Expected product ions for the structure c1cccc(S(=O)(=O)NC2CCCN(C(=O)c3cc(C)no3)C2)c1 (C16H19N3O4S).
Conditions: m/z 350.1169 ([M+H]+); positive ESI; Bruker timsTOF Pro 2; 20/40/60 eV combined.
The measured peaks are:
strong (>30%): 82.0289 [C4H4NO+] 110.0242 [C5H4NO2+] 193.0980 [C10H13N2O2+] 350.1178 [C16H20N3O4S+]
medium (5-30%): 77.0387 [C6H5+] 84.0811 [C5H10N+] 179.0820 [C9H11N2O2+]
weak (<5%): 125.0063 [C6H5OS+] 139.0507 [C6H7N2O2+] 192.1138 [C10H14N3O+]
CCS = 178.2
